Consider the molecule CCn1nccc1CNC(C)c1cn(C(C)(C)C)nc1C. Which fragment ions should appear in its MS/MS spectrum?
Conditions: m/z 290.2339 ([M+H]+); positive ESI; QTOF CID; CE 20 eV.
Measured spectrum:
97.0765 29 C5H9N2+
109.0767 192 C6H9N2+
126.1026 31 C6H12N3+
152.1191 54 C8H14N3+
234.1718 999 C12H20N5+
290.2335 76 C16H28N5+
Ion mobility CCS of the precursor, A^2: 165.7
